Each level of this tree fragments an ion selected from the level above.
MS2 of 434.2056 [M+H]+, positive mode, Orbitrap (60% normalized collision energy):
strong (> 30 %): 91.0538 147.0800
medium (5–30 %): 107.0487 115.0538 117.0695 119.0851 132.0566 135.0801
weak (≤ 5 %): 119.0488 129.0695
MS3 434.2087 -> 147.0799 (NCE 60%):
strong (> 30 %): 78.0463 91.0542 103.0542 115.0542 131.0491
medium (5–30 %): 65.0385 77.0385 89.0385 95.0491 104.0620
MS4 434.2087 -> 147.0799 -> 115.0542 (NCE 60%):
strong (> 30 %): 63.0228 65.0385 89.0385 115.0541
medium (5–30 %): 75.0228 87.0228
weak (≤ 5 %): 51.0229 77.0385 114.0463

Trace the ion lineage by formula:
C25H28N3O4+ -(C15H17N3O3)-> C10H11O+ -(CH4O)-> C9H7+
- Give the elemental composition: C25H27N3O4
- Name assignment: 3-[5-(3-METHOXYPHENYL)-1,2,4-OXADIAZOL-3-YL]-1-[1-(4-METHOXYPHENYL)CYCLOPROPANECARBONYL]PIPERIDINE
- Identify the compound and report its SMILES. COc1ccc(C2(C(=O)N3CCCC(c4noc(-c5cccc(OC)c5)n4)C3)CC2)cc1
